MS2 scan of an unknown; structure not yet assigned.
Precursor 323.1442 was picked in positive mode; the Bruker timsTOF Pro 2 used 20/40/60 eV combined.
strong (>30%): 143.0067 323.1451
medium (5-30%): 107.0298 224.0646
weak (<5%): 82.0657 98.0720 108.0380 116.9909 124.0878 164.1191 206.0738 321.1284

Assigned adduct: [M+H]+. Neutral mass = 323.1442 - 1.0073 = 322.1369 Da.
Candidate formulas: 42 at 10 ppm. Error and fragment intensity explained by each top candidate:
C12H21F2N4O2P -0.3 ppm, 87%
C16H20ClFN4 +2.7 ppm, 96%
C9H22N8OS2 +3.5 ppm, 89%
m/z 107.0298 is explained by C16H20ClFN4 as C7H4F+; no subformula of C9H22N8OS2 matches it.
The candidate C16H20ClFN4 wins on explained fragment intensity; error +2.7 ppm, RDBE 8.
Main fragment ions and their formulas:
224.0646 C12H12ClFN+, loss of C4H9N3
143.0067 C7H5ClF+, loss of C9H16N4
107.0298 C7H4F+, loss of C9H17ClN4
For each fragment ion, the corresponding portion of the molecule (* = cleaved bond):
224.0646 *C1CCN(Cc2ccc(Cl)cc2F)CC1
143.0067 *Cc1ccc(Cl)cc1F
107.0298 *Cc1ccc(*)cc1F
Everything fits 1-[(4-chloro-2-fluorophenyl)methyl]-4-(4-ethyl-4H-1,2,4-triazol-3-yl)piperidine, C16H20ClFN4, SMILES CCn1cnnc1C1CCN(Cc2ccc(Cl)cc2F)CC1.
